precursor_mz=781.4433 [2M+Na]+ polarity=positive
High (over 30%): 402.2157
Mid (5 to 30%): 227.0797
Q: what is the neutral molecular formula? C23H29N3O2
For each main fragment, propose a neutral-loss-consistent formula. 402.2157 C23H29N3NaO2+, 227.0797 C11H12N2NaO2+
Calculate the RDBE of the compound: 11
What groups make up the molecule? amide, urea, benzene ring, piperidine
Structure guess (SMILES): CC(=O)Nc1cccc(C(C)NC(=O)N2CCC(Cc3ccccc3)CC2)c1
Can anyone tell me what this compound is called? 4-benzyl-N-[1-(3-acetamidophenyl)ethyl]piperidine-1-carboxamide
MS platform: Bruker timsTOF Pro 2
Energy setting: 20/40/60 eV combined
Collision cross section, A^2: 274.0
